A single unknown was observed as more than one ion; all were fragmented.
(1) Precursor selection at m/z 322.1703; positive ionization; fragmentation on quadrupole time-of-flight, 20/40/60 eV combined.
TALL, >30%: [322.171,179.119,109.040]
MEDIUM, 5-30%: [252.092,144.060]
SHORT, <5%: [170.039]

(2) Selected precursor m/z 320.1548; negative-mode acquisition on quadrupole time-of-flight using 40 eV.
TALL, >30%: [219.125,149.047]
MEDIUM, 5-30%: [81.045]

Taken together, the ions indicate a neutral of 321.1630 from 322.1703 as [M+H]+; 321.1621 from 320.1548 as [M-H]-.
- Molecular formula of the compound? C15H23N5OS
- Which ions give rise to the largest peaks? from the [M-H]- precursor, 81.045 C4H5N2-
- Structure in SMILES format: s1c(NC(=O)c2cc(C)n(C(CC)CC)n2)nnc1C(C)C
